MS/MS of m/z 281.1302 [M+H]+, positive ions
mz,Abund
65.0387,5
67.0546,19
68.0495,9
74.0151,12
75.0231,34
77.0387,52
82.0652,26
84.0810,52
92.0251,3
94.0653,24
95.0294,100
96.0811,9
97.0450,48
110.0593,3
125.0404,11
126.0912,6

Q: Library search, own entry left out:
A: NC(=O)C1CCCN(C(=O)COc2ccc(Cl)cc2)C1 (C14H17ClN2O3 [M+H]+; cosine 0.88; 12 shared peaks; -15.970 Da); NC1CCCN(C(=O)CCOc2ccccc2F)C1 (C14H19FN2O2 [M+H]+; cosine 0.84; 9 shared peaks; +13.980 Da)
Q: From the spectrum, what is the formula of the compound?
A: C14H17FN2O3
Q: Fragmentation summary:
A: 97.0450 C6H6F+; 95.0294 C6H4F+; 84.0810 C5H10N+; 77.0387 C6H5+; 75.0231 C6H3+
Q: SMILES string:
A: NC(=O)C1CCCN(C(=O)COc2ccccc2F)C1
Q: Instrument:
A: Bruker timsTOF Pro 2
Q: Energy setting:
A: 60 eV
Q: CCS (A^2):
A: 160.8
